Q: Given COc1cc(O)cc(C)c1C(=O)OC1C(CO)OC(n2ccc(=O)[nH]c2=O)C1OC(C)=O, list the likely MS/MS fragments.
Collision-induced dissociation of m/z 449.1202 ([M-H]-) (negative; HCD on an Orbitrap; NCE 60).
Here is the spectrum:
peak;Mass;Relative %;Annotation
1;111.020;100;C4H3N2O2-
2;122.037;95;C7H6O2-
3;137.061;84;C8H9O2-
4;181.050;43;C9H9O4-
5;41.998;9;CNO-
